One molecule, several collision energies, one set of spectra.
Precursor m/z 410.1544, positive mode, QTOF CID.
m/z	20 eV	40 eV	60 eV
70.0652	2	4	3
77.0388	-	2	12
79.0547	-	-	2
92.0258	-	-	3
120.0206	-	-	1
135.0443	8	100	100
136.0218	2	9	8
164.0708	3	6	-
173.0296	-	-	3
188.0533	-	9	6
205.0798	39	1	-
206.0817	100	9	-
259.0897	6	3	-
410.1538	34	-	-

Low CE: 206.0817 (C11H12NO3+) most intense. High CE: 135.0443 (C8H7O2+) most intense.
So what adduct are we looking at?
[M+H]+
Label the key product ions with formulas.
206.0817 C11H12NO3+; 205.0798 C11H13N2S+; 135.0443 C8H7O2+; 77.0388 C6H5+
Formula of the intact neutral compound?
C22H23N3O3S
Deduced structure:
COc1ccccc1C(=O)NCCC(=O)N1CCCC1c1nc2ccccc2s1
What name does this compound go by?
N-{3-[2-(1,3-benzothiazol-2-yl)pyrrolidin-1-yl]-3-oxopropyl}-2-methoxybenzamide
